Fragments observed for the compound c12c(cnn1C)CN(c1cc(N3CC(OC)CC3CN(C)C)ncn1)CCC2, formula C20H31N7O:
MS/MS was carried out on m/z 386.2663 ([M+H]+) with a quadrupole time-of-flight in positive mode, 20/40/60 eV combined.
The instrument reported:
{94.066, 6} C6H8N+
{108.081, 3} C7H10N+
{109.077, 6} C6H9N2+
{119.061, 5} C7H7N2+
{120.066, 4}
{135.091, 29} C8H11N2+
{147.067, 5} C7H7N4+
{180.113, 4} C9H14N3O+
{207.124, 20} C10H15N4O+
{245.141, 4} C13H17N4O+
{269.151, 4} C14H17N6+
{285.146, 5} C14H17N6O+
{341.209, 93} C18H25N6O+
{386.267, 100} C20H32N7O+
Ion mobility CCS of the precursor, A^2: 198.5
